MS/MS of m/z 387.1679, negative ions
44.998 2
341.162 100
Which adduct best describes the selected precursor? [M+HCOO]-. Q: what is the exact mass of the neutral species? 342.1692. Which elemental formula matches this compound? C18H22N4O3. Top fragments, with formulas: 341.162 C18H21N4O3-. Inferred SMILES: CC(=O)Nc1ccc(C(=O)Nc2cnn(CC3CCOCC3)c2)cc1. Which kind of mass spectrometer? Orbitrap ID-X. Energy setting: NCE 20.
